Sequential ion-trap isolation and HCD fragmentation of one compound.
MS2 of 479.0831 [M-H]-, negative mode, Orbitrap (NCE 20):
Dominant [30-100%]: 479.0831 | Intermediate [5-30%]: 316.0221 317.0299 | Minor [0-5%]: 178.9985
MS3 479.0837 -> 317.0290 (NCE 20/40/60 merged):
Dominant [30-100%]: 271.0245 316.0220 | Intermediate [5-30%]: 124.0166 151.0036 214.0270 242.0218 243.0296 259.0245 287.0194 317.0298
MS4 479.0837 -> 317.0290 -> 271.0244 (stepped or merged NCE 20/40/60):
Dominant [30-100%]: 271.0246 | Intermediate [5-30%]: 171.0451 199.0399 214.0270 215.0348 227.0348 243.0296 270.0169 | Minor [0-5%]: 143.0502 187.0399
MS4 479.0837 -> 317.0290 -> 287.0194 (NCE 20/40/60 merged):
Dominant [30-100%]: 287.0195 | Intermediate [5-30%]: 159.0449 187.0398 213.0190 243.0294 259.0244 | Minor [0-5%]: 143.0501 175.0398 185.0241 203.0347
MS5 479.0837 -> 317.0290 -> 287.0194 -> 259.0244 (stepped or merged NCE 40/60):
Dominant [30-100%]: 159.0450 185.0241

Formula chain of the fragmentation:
C21H19O13- -(C6H10O5)-> C15H9O8- -(CH2O2)-> C14H7O6-
C21H19O13- -(C6H10O5)-> C15H9O8- -(CH2O)-> C14H7O7- -(CO)-> C13H7O6-
Question: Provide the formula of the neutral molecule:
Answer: C21H20O13
Question: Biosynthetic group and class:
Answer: Shikimates and Phenylpropanoids; Flavonoids; Flavonols
Question: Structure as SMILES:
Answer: O=c1c(OC2OC(CO)C(O)C(O)C2O)c(-c2cc(O)c(O)c(O)c2)oc2cc(O)cc(O)c12
Question: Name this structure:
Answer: myricetin-3-O-hexoside
